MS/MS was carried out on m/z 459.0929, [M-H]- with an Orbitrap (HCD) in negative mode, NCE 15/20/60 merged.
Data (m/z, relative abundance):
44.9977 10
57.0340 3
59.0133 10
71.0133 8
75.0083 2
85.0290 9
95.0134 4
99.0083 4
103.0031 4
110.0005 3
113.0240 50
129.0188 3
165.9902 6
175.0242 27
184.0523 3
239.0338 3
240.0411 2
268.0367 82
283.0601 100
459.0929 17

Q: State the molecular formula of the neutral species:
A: C22H20O11
Q: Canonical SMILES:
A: c1(OC2OC(C(=O)O)C(O)C(O)C2O)cc2oc(-c3ccccc3)cc(=O)c2c(O)c1OC
Q: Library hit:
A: oroxylin A glucuronide
Q: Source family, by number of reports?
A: Lamiaceae
